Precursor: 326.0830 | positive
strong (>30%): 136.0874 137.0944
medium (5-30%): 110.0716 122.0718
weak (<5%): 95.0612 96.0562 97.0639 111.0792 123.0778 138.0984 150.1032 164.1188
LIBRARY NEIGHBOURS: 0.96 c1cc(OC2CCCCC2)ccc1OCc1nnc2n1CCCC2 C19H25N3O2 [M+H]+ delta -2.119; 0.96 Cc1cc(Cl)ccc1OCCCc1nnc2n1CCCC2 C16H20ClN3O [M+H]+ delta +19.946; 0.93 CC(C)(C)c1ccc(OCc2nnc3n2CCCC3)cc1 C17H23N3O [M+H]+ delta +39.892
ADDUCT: [M+H]+
NEUTRAL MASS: 325.0749
CANDIDATE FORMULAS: C15H17Cl2N3O (+2.6 ppm), C14H17ClN3O2P (+3.2 ppm), C13H13ClFN5O2 (+4.7 ppm), C16H9F2N5O (-5.5 ppm); 73 CHNOPSFCl formulas within 10 ppm
FORMULA: C15H17Cl2N3O
FRAGMENTS: 150.1032 C8H12N3+, 136.0874 C7H10N3+, 122.0718 C6H8N3+, 110.0716 C5H8N3+
SMILES: n1nc(CCCOc2ccc(Cl)cc2Cl)n2c1CCCC2
INSTRUMENT: Bruker timsTOF Pro 2
COLLISION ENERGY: 60 eV
CCS: 170.6
